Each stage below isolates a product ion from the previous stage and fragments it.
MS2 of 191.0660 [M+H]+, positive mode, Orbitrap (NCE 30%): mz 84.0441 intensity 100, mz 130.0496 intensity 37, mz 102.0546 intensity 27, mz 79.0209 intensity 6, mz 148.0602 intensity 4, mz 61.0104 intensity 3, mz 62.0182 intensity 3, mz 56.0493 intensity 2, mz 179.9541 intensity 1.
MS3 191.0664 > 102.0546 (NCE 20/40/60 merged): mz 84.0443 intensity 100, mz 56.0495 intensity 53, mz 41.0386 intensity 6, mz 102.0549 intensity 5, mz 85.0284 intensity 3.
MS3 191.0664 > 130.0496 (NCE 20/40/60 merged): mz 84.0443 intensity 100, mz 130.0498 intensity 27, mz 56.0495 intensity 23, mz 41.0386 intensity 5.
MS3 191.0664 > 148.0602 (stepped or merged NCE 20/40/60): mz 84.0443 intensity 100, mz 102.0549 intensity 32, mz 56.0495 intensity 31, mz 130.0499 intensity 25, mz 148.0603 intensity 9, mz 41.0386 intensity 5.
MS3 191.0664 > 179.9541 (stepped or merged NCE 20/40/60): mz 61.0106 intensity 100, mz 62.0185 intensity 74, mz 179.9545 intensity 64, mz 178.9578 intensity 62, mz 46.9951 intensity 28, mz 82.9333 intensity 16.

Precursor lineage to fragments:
C6H11N2O5+ -(C2H3NO3)-> C4H8NO2+
C6H11N2O5+ -(CH3NO2)-> C5H8NO3+
C6H11N2O5+ -(CHNO)-> C5H10NO4+
What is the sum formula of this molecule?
C6H10N2O5
What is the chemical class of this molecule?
Carboxylic acids and derivatives / Amino acids, peptides, and analogues
Connectivity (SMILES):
O=C(O)CCC(NC(N)=O)C(=O)O
State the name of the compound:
Carglumic acid
